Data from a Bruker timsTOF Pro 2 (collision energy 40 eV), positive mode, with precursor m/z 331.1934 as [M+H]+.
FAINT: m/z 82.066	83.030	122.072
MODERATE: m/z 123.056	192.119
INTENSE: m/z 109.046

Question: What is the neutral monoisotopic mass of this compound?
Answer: 330.1856
Question: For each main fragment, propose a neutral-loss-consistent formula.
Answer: 192.119 C12H15FN+; 123.056 C6H7N2O+; 109.046 C7H6F+
Question: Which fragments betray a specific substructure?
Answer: 109.046 = fluorobenzyl
Question: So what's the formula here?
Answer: C18H23FN4O
Question: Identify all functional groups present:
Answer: amide; tertiary amine; benzene ring; piperidine; pyrazole; aryl fluoride
Question: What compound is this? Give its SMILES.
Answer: CCc1cc(C(=O)NC2CCN(Cc3ccc(F)cc3)CC2)[nH]n1
